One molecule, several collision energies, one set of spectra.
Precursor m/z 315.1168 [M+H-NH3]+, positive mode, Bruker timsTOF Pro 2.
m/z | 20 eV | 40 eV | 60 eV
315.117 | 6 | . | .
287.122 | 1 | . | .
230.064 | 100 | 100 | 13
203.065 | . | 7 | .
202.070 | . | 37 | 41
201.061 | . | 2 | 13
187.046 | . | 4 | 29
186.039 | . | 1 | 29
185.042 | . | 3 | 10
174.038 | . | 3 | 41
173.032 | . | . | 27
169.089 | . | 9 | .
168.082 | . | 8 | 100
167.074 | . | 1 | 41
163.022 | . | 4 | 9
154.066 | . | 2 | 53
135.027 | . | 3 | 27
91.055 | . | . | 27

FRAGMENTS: 230.064 C13H12NOS+, 202.070 C12H12NS+, 201.061 C12H11NS+, 187.046 C11H9NS+, 186.039 C11H8NS+, 185.042 C12H9S+, 174.038 C10H8NS+, 135.027 C8H7S+
FORMULA: C17H21N3O2S
SMILES: CC(C(N)=O)N(C)C(=O)c1c(-n2cccc2)sc2c1CCCC2
